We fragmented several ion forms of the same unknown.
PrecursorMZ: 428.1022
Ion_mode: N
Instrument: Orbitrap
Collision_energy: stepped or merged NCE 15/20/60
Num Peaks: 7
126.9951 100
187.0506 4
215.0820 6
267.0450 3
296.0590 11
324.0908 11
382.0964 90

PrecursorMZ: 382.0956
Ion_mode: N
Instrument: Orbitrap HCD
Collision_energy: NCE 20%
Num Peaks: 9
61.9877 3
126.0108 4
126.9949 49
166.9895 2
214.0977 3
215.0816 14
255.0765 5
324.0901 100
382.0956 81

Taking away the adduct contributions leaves 383.1040 from 428.1022 as [M+HCOO]-, 383.1029 from 382.0956 as [M-H]-.
1. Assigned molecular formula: C20H18ClN3O3
2. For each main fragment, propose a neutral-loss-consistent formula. from the [M+HCOO]- precursor, 382.0964 C20H17ClN3O3-; 324.0908 C18H15ClN3O-; 126.9951 C6H4ClO-
3. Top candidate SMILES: CCOc1ccc(-c2cccc(NC(=O)COc3ccc(Cl)cc3)c2)nn1
